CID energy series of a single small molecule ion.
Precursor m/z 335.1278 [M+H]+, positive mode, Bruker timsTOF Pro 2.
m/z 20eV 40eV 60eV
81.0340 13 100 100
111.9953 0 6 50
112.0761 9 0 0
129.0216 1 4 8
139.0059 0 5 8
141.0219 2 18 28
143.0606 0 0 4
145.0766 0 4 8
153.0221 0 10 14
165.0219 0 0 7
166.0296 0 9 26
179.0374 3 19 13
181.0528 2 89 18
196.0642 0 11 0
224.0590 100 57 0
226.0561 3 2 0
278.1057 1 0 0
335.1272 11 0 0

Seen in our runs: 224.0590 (C10H11ClN3O+) tops the low-energy scan, 81.0340 (C5H5O+) tops the high-energy scan.
1. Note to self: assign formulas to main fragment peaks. 224.0590 C10H11ClN3O+; 196.0642 C9H11ClN3+; 181.0528 C9H10ClN2+; 179.0374 C9H8ClN2+; 153.0221 C7H6ClN2+; 141.0219 C6H6ClN2+; 111.9953 C5H3ClN+; 81.0340 C5H5O+
2. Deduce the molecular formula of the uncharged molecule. C16H19ClN4O2
3. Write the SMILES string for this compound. CN(Cc1ccco1)C(=O)NC1CCN(c2ncccc2Cl)C1
4. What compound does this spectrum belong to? 1-[1-(3-chloropyridin-2-yl)pyrrolidin-3-yl]-3-[(furan-2-yl)methyl]-3-methylurea
